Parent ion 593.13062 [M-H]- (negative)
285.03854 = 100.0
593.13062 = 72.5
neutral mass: 594.1373
formula: C30H26O13
class: Flavonoids / Flavonoid glycosides
np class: Shikimates and Phenylpropanoids / Flavonoids / Flavonols
groups: ester, phenol, alcohol, glycoside, benzene ring
name: Tiliroside
smiles: O=C(C=Cc1ccc(O)cc1)OCC1OC(Oc2c(-c3ccc(O)cc3)oc3cc(O)cc(O)c3c2=O)C(O)C(O)C1O
reported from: Quercus ilex, Phlomoides spectabilis, Pteridium aquilinum and others
instrument: Orbitrap ID-X
collision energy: 20% (normalized)
